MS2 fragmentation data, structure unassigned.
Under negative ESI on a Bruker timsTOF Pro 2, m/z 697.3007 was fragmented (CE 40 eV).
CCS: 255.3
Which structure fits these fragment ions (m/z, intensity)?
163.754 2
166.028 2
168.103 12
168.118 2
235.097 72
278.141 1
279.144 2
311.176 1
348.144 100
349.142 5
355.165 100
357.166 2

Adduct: [2M-H]-
Formula: C18H23NO6
Smiles: COc1cc(C(=O)N2CCOCC2C(=O)O)ccc1OC1CCCC1
